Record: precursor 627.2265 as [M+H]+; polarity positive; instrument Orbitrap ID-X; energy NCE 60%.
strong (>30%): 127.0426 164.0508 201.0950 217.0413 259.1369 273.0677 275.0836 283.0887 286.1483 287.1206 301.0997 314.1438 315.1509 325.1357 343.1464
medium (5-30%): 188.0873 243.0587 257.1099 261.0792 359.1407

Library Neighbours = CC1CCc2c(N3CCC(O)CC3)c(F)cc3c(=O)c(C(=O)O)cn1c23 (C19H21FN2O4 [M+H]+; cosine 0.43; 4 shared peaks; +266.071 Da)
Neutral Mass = 626.2188
Candidate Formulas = C31H32F2N4O8 (+0.6 ppm), C35H41ClFO3PS (+0.9 ppm), C27H37ClFN6O6P (+1.2 ppm), C27H45ClF5O2PS2 (-2.4 ppm), C15H35ClF4N10O10 (+4.8 ppm); 441 CHNOPSFCl formulas within 5 ppm
Formula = C31H32F2N4O8
Fragments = 359.1407 C19H20FN2O4+; 188.0873 C12H11FN+; 164.0508 C9H7FNO+
Groups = carboxylic acid, amide, alcohol, aniline nitrogen, carbamate, benzene ring, pyridine
Smiles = CC(=O)NCC1CN(c2ccc(OCC3(O)CCN(c4cc5c(cc4F)c(=O)c(C(=O)O)cn5C4CC4)CC3)c(F)c2)C(=O)O1
